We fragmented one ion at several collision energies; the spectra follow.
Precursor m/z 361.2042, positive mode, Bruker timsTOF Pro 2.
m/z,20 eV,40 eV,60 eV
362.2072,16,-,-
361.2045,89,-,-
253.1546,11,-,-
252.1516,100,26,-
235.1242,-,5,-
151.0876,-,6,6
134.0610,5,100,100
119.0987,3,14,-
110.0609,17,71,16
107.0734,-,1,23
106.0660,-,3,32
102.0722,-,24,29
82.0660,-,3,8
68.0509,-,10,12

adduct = [M+H]+
fragments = 252.1516 C13H19FN3O+, 119.0987 C5H12FN2+, 102.0722 C5H9FN+, 68.0509 C4H6N+
formula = C19H25FN4O2
smiles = Cc1ccc(CC(=O)NCC2CC(F)CN2Cc2c(C)noc2C)cn1
